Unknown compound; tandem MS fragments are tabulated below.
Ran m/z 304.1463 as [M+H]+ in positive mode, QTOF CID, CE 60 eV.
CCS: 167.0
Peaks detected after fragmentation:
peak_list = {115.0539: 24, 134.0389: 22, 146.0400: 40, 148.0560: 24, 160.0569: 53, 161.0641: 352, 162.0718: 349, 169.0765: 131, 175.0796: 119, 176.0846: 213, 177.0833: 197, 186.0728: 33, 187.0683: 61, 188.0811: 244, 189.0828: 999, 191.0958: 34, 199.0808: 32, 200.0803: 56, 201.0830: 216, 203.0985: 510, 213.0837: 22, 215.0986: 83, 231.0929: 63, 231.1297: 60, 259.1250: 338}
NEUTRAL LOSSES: CH3NO (formamide (or NH3 + CO)) to 259.1250
FORMULA: C16H18FN3O2
SMILES: Cc1cc(N2CCCC(O)(C(N)=O)C2)c2cc(F)ccc2n1
